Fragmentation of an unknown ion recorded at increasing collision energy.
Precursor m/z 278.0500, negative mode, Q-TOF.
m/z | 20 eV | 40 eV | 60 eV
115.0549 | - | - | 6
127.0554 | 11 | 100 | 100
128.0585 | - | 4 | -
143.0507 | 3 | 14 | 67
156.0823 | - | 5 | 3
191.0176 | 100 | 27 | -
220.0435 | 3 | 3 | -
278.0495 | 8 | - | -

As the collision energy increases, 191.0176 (C10H7O2S-) gives way to 127.0554 (C10H7-) as the dominant ion.
- Adduct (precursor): [M-H]-
- Molecular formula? C13H13NO4S
- Annotated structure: CN(CC(=O)O)S(=O)(=O)c1ccc2ccccc2c1
